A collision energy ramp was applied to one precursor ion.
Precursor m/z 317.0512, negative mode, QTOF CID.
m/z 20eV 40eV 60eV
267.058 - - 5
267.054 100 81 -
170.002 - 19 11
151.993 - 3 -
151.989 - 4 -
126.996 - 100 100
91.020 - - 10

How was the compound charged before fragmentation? [M-H]-. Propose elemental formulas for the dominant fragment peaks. 267.054 C12H12ClN2O3-. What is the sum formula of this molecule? C13H13ClF2N2O3. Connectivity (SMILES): O=C1CCC(NC(=O)c2cc(Cl)ccc2OC(F)F)CN1.
